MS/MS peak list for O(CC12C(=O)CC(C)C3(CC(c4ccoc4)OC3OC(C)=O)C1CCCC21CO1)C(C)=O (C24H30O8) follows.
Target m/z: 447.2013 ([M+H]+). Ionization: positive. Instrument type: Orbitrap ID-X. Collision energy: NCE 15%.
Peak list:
163.0751:16
281.1537:18
297.1489:100
299.1644:26
309.1486:29
327.1592:89
345.1701:15
357.1707:9
369.2045:50
387.1805:23
447.2019:9
